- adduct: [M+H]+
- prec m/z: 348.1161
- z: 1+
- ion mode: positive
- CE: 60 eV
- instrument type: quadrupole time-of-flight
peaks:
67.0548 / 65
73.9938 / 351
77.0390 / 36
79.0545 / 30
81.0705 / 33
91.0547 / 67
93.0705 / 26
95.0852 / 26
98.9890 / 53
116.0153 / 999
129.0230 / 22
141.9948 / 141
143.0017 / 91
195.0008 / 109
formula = C12H21N5O3S2
smiles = CS(=O)(=O)Nc1nnc(NC(=O)C2CCCCCCC2N)s1
name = 2-amino-N-(5-methanesulfonamido-1,3,4-thiadiazol-2-yl)cyclooctane-1-carboxamide
